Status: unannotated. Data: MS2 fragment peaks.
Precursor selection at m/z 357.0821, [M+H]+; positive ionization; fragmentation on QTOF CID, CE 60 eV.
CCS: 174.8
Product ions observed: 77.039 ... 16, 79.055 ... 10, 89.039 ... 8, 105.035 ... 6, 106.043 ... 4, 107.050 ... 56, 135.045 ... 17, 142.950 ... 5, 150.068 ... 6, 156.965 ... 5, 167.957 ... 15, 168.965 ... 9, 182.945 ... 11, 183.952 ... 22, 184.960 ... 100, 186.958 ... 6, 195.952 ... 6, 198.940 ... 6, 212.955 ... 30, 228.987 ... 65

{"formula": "C15H21BrN2O3", "smiles": "COc1cc(Br)c(CNC2CCCCNC2=O)cc1OC"}
